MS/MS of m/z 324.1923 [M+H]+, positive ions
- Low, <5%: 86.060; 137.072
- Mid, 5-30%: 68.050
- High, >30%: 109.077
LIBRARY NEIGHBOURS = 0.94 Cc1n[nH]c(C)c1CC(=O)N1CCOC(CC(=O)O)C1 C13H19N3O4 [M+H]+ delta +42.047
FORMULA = C16H25N3O4
FRAGMENTS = 137.072 C7H9N2O+; 109.077 C6H9N2+; 68.050 C4H6N+
SMILES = Cc1nn(CC(C)C)c(C)c1CC(=O)N1CCOC(C(=O)O)C1
NAME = 4-{2-[3,5-dimethyl-1-(2-methylpropyl)-1H-pyrazol-4-yl]acetyl}morpholine-2-carboxylic acid
INSTRUMENT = Bruker timsTOF Pro 2
COLLISION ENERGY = 60 eV
CCS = 178.3
